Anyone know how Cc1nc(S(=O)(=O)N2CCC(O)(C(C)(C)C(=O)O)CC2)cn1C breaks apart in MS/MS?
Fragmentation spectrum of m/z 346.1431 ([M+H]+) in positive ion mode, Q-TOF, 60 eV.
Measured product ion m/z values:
MAJOR, over 30%: m/z 95.0610 [C5H7N2+] 108.0817 159.0235
MODERATE, 5 to 30%: m/z 80.0502 [C5H6N+] 82.0661 [C5H8N+] 91.0548 [C7H7+] 115.0330 [C4H7N2S+] 122.0974 [C8H12N+] 123.1050 [C8H13N+] 177.0335
MINOR, up to 5%: m/z 74.0067 [C2H4NS+] 77.0394 [C6H5+] 79.0547 [C6H7+] 101.0175 [C3H5N2S+] 105.0709 [C8H9+] 107.0732
Collision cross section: 176.7
